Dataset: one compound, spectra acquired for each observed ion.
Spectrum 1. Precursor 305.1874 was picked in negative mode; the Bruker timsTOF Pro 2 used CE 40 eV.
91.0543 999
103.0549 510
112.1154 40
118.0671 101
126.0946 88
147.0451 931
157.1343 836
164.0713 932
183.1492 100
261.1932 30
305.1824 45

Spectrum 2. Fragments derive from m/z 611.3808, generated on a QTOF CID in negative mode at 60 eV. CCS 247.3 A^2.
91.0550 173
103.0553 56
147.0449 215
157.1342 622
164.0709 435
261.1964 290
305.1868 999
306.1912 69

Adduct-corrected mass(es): 306.1947 from 305.1874 as [M-H]-; 306.1940 from 611.3808 as [2M-H]-.
{"formula": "C17H26N2O3", "fragments": "from the [M-H]- precursor, 164.0713 C9H10NO2-, 157.1343 C8H17N2O-, 147.0451 C9H7O2-, 103.0549 C8H7-, 91.0543 C7H7-", "name": "(2R)-2-[4,4-dimethyl-2-(methylamino)pentanamido]-3-phenylpropanoic acid", "smiles": "CNC(CC(C)(C)C)C(=O)NC(Cc1ccccc1)C(=O)O"}
